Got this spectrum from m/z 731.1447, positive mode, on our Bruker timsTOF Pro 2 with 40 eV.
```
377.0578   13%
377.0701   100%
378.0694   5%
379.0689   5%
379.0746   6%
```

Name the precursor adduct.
[2M+Na]+
Neutral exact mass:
354.0783
Write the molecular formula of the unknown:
C16H16ClFN2O4
